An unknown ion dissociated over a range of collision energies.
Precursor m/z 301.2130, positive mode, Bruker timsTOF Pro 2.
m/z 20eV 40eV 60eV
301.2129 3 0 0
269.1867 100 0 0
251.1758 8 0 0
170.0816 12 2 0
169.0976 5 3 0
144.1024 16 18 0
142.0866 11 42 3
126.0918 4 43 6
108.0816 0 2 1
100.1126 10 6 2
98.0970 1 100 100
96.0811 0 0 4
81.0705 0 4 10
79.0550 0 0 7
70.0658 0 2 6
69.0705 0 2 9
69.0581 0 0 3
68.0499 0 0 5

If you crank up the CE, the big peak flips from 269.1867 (C14H25N2O3+) to 98.0970 (C6H12N+).
adduct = [M+H]+
fragments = 269.1867 C14H25N2O3+, 170.0816 C8H12NO3+, 144.1024 C7H14NO2+, 142.0866 C7H12NO2+, 126.0918 C7H12NO+, 98.0970 C6H12N+, 81.0705 C6H9+
formula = C15H28N2O4
name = 1-[(2-ethyl-2-methoxybutyl)carbamoyl]-4-methylpiperidine-3-carboxylic acid
smiles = CCC(CC)(CNC(=O)N1CCC(C)C(C(=O)O)C1)OC
